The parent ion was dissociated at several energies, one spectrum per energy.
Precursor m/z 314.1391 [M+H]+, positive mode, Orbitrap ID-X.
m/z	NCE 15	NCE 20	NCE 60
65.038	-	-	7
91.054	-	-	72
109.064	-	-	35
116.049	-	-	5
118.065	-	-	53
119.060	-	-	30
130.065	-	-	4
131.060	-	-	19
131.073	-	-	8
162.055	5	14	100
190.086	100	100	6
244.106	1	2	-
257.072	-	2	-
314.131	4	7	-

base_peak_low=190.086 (C11H12NO2+); base_peak_high=162.055 (C9H8NO2+)
Fragments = 190.086 C11H12NO2+; 162.055 C9H8NO2+; 118.065 C8H8N+; 109.064 C7H9O+; 91.054 C7H7+
Formula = C18H19NO4
Smiles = C(COc1ccccc1OC)Cn1c(=O)oc2ccc(C)cc21
